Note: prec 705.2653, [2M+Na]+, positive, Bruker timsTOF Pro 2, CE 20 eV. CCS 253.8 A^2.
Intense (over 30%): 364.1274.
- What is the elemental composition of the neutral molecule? C18H19N3O4
- Top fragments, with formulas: 364.1274 C18H19N3NaO4+
- Unsaturation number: 11
